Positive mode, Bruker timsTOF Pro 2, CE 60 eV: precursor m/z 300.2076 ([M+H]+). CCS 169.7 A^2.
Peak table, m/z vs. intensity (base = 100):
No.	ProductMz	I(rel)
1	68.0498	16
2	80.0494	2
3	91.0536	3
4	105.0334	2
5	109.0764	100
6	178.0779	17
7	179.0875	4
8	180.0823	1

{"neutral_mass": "299.1998", "precursor_ion": "C18H26N3O+", "fragments": "109.0764 C6H9N2+, 68.0498 C4H6N+", "diagnostic_ions": "91.0536 = benzyl/tropylium", "formula": "C18H25N3O", "rdbe": "8", "groups": "secondary amine, benzene ring, pyrazole", "name": "[(3,5-dimethyl-1H-pyrazol-4-yl)methyl][(2-phenyloxan-3-yl)methyl]amine", "smiles": "Cc1n[nH]c(C)c1CNCC1CCCOC1c1ccccc1"}
